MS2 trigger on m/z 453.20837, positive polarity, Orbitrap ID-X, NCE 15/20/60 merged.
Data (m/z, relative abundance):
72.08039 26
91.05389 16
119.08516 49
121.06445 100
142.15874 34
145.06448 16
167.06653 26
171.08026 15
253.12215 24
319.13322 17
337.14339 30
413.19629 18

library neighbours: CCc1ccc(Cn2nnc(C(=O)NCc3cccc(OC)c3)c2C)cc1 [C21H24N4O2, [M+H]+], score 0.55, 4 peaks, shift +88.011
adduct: [M+H]+
formula: C24H30F2O6
fragments: 337.14339 C21H21O4+, 253.12215 C17H17O2+, 167.06653 C10H9F2+, 121.06445 C8H9O+, 119.08516 C9H11+
class: Hydroxysteroids
smiles: C12CC(F)C3=CC(=O)C=CC3(C)C1(F)C(O)CC1(C)C2CC2OC(C)(C)OC21C(=O)CO
name: Fluocinolone acetonide
